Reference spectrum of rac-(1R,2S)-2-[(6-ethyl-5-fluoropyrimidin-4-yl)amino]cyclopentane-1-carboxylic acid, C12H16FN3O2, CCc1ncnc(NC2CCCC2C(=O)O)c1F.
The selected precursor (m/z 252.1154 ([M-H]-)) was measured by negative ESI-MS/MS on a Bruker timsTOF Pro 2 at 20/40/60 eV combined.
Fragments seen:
high, 30-100%: 140.0628, 252.1156
mid, 5-30%: 125.0395, 105.0337
low, 0-5%: 120.0565
CCS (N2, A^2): 161.1
